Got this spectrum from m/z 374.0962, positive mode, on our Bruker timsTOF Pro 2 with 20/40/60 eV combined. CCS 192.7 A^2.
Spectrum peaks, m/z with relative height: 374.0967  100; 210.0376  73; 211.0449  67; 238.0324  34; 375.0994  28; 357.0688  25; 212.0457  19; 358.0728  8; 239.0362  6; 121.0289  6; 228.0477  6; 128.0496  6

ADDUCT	[M+H]+
NEUTRAL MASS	373.0885
PRECURSOR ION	C21H16N3O2S+
FRAGMENTS	357.0688 C21H13N2O2S+; 238.0324 C14H8NOS+; 211.0449 C13H9NS+; 210.0376 C13H8NS+; 128.0496 C9H6N+
NEUTRAL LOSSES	H3N (ammonia) to 357.0688
FORMULA	C21H15N3O2S
RDBE	16
GROUPS	amide, benzene ring, pyridine, thiophene
SMILES	NC(=O)c1ccc(NC(=O)c2cc(-c3cccs3)nc3ccccc23)cc1
